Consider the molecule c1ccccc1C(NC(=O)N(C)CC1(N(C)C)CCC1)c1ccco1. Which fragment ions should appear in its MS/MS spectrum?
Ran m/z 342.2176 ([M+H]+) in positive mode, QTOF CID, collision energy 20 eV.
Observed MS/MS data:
    98.0971[3] [C6H12N+]
    112.1128[38] [C7H14N+]
    143.1549[100] [C8H19N2+]
    157.0653[56] [C11H9O+]
    169.1341[4] [C9H17N2O+]
    342.2179[31] [C20H28N3O2+]
CCS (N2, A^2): 185.0
